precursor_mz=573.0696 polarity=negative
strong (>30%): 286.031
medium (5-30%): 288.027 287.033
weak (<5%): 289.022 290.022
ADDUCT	[2M-H]-
FORMULA	C12H14ClNO3S
FRAGMENTS	286.031 C12H13ClNO3S-
INSTRUMENT	Bruker timsTOF Pro 2
COLLISION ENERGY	20 eV
CCS	230.0
